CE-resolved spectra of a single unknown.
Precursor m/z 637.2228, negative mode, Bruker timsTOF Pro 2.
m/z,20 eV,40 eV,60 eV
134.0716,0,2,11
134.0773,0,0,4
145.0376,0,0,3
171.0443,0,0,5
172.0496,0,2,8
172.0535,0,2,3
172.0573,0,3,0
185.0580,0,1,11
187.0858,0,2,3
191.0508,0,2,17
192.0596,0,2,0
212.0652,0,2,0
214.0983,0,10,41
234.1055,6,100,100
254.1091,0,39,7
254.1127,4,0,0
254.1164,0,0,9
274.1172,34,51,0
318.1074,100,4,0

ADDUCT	[2M-H]-
FORMULA	C13H16F3N3O3
SMILES	C(F)(F)(F)C1(C(=O)O)CCN(C(=O)c2cnn(CCC)c2)C1
